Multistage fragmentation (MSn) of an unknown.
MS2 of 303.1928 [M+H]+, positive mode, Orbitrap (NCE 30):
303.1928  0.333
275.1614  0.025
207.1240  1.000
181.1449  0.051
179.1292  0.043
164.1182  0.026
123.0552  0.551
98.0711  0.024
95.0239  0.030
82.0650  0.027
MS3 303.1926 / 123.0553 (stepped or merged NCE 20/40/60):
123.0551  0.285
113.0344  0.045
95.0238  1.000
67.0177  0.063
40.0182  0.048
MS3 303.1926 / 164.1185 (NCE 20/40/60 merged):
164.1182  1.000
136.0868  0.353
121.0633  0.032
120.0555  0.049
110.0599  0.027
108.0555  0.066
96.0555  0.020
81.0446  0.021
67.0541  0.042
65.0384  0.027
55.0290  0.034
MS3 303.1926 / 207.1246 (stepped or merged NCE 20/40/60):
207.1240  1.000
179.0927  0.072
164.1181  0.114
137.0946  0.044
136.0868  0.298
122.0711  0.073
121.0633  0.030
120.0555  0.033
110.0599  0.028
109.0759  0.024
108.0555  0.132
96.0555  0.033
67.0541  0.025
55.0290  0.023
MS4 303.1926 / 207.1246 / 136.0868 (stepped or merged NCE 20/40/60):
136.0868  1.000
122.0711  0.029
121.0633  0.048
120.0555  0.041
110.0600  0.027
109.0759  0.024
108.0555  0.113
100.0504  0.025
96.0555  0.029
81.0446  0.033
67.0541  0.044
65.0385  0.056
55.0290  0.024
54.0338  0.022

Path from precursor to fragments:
C15H23N6O+, minus C9H16N4 gives C6H7N2O+
C15H23N6O+, minus C6H9N3O gives C9H14N3+
C15H23N6O+, minus C5H8N2 gives C10H15N4O+, minus C3H5NO gives C7H10N3+
Question: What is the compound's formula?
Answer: C15H22N6O
Question: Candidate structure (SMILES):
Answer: CCn1cnnc1C1CCN(C(=O)c2ccnn2CC)CC1
Question: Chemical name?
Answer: 1-(1-ETHYL-1H-PYRAZOLE-5-CARBONYL)-4-(4-ETHYL-4H-1,2,4-TRIAZOL-3-YL)PIPERIDINE
